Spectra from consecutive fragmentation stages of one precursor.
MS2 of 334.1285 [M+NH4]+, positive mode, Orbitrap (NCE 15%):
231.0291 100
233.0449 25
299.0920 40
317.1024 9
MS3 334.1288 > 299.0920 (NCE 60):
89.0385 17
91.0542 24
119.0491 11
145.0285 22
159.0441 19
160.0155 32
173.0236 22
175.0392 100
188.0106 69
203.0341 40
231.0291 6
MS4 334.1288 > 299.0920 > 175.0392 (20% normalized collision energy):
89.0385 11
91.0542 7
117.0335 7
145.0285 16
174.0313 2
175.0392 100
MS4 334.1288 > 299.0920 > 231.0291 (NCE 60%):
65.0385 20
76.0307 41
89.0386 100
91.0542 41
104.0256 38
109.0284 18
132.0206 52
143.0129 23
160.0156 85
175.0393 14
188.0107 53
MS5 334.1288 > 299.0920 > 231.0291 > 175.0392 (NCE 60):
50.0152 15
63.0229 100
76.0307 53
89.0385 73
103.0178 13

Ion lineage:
C17H20NO6+ -(H5NO)-> C17H15O5+ -(C7H8O2)-> C10H7O3+
C17H20NO6+ -(H5NO)-> C17H15O5+ -(C5H8)-> C12H7O5+ -(C2O2)-> C10H7O3+
FORMULA	C17H16O6
NP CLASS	Shikimates and Phenylpropanoids > Coumarins
SMILES	C=C(C)C(O)COc1c2ccoc2c(OC)c2oc(=O)ccc12
NAME	Apaensin
REPORTED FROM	Angelica dahurica
